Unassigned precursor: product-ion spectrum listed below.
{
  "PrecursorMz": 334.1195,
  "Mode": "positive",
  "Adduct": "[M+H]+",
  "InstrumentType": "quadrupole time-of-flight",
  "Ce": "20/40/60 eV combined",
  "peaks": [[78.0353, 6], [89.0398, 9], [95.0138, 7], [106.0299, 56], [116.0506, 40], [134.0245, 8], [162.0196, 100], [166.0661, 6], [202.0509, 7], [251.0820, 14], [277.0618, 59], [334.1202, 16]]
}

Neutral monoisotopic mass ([M+H]+): 334.1195 - 1.0073 = 333.1122 Da
71 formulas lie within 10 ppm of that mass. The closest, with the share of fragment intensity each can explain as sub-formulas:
C12H21ClN5O2P +0.3 ppm, 98%
C17H20NO4P -2.3 ppm, 100%
C19H15N3O3 +2.6 ppm, 100%
C14H16ClN7O +5.2 ppm, 100%
Fragment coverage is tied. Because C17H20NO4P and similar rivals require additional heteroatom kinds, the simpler C19H15N3O3 is chosen (+2.6 ppm; RDBE 14).
Identify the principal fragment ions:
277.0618 C16H9N2O3+, loss of C3H7N
251.0820 C15H11N2O2+, loss of C4H5NO
202.0509 C11H8NO3+, loss of C8H8N2
162.0196 C8H4NO3+, loss of C11H12N2
134.0245 C7H4NO2+, loss of C12H12N2O
116.0506 C8H6N+, loss of C11H10N2O3
106.0299 C6H4NO+, loss of C13H12N2O2
89.0398 C7H5+, loss of C12H11N3O3
78.0353 C5H4N+, loss of C14H12N2O3
The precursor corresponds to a C19H15N3O3 species with structure C=CCN(Cc1ccc(C#N)cc1)C(=O)c1ncoc1-c1ccco1.
